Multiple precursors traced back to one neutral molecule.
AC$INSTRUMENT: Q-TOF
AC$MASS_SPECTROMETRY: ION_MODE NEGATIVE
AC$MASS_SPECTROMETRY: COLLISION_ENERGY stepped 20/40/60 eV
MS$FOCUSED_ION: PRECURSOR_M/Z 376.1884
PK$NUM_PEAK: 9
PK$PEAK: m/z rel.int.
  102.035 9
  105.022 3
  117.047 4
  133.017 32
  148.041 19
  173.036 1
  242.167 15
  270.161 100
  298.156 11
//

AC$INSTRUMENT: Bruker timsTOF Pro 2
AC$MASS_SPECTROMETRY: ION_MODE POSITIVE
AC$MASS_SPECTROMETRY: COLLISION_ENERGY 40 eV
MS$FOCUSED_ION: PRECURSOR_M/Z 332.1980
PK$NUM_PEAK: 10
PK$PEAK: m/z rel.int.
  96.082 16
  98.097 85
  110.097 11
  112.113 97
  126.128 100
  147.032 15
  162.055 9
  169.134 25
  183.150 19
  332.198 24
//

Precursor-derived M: 331.1902 from 376.1884 as [M+HCOO]-; 331.1907 from 332.1980 as [M+H]+.
{"formula": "C18H25N3O3", "fragments": "from the [M+H]+ precursor, 183.150 C10H19N2O+; 169.134 C9H17N2O+; 126.128 C8H16N+; 112.113 C7H14N+; 98.097 C6H12N+", "smiles": "COc1cc(C#N)ccc1OCC(=O)NCCC1CCN(C)CC1"}
